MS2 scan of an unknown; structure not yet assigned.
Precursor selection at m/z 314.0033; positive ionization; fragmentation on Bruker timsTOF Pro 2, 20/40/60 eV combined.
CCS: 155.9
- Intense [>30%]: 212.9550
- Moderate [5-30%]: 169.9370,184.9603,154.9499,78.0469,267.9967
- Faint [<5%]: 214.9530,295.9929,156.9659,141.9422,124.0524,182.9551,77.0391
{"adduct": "[M+H]+", "formula": "C12H12BrNO4", "groups": "carboxylic acid; amide; methoxy; benzene ring; aryl bromide", "name": "1-(2-bromo-5-methoxybenzamido)cyclopropane-1-carboxylic acid", "smiles": "c1(C(=O)NC2(C(=O)O)CC2)cc(OC)ccc1Br"}
